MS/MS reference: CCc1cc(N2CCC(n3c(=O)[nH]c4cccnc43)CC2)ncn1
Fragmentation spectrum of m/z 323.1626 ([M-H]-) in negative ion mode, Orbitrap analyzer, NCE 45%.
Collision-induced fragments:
- above 30% of base peak: 134.035 [C6H4N3O-]
- 5-30%: 122.071 [C6H8N3-],188.081,323.161 [C17H19N6O-]
- below 5%: 132.056 [C7H6N3-],133.027,146.071 [C8H8N3-]
